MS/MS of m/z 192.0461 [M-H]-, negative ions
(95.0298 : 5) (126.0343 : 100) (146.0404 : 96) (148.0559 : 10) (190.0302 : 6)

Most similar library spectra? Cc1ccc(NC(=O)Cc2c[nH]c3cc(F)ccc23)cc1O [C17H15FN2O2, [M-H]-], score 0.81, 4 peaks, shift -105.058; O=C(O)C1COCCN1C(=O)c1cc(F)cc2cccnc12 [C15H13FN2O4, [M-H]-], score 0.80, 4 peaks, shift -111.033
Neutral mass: 193.0539
Candidate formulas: C5H9ClFN5 (+1.7 ppm), C10H8FNO2 (-2.7 ppm), C13H7NO (+3.2 ppm)
Q: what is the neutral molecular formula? C10H8FNO2
Major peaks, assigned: 148.0559 C9H7FN-, 146.0404 C9H5FN-, 126.0343 C9H4N-
Can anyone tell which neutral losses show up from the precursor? CO2 (carbon dioxide) to 148.0559; CH2O2 (formic acid (or H2O + CO)) to 146.0404
Name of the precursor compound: 6-Fluoroindole-3-acetic acid
Output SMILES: O=C(O)Cc1c[nH]c2cc(F)ccc12
Instrument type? Orbitrap ID-X
CE: NCE 60%
